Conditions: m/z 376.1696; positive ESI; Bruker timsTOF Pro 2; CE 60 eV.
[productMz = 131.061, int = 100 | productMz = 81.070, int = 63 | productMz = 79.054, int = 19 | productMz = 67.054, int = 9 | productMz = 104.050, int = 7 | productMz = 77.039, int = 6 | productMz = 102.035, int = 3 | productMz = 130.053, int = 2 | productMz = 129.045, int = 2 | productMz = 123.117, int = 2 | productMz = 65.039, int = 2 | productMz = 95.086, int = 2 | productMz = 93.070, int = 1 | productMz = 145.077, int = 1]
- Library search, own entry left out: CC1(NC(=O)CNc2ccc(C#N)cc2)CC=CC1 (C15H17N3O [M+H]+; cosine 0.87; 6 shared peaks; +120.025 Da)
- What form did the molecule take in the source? [M+H]+
- Candidate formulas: C19H25N3O3S (+1.8 ppm), C11H21N9O6 (+2.2 ppm), C11H29N5O5S2 (+3.5 ppm), C18H28Cl2FN3 (-5.6 ppm), C15H27ClN5O2P (+8.6 ppm); 83 CHNOPSFCl formulas within 10 ppm
- Identify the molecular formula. C19H25N3O3S
- Annotate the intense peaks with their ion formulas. 131.061 C8H7N2+, 104.050 C7H6N+, 102.035 C7H4N+, 81.070 C6H9+, 79.054 C6H7+, 77.039 C6H5+, 67.054 C5H7+
- Are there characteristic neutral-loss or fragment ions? 77.039 = phenyl
- Compound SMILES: CC(NC(=O)CN(c1cccc(C#N)c1)S(C)(=O)=O)C1CC2CCC1C2
